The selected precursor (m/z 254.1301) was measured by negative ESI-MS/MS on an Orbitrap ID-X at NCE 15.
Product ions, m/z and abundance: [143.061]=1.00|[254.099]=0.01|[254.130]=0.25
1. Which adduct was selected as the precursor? [M-H]-
2. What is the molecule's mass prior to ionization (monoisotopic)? 255.1372
3. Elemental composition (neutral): C15H17N3O
4. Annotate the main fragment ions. 143.061 C9H7N2-
5. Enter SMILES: O=C(Nc1cnc2ccccc2c1)NC1CCCC1
